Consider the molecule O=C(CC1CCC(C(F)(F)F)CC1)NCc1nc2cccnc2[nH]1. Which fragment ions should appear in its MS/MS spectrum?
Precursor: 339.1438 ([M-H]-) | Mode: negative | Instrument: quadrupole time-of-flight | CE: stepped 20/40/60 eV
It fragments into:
m/z, INTENSITY, assignment
118.0411, 26.7, C6H4N3-
131.0488, 17.2, 
147.0672, 95.7, C7H7N4-
339.1430, 100.0, C16H18F3N4O-
